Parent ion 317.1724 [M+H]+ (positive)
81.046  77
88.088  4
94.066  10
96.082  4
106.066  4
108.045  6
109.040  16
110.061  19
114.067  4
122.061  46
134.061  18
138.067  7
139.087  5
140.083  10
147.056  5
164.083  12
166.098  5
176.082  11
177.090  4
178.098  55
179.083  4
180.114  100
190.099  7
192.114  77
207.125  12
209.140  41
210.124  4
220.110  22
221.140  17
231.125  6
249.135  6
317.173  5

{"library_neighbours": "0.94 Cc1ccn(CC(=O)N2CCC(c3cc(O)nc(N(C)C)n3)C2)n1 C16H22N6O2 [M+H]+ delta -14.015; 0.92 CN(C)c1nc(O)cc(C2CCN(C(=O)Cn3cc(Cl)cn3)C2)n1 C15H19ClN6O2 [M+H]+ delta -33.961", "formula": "C15H20N6O2", "fragments": "220.110 C11H14N3O2+; 209.140 C10H17N4O+; 192.114 C10H14N3O+; 180.114 C9H14N3O+; 178.098 C9H12N3O+; 134.061 C8H8NO+; 110.061 C6H8NO+; 81.046 C4H5N2+", "smiles": "C(=O)(Cn1cccn1)N1CCC(c2cc(O)nc(N(C)C)n2)C1", "instrument": "Bruker timsTOF Pro 2", "collision_energy": "40 eV", "ccs": "165.2"}
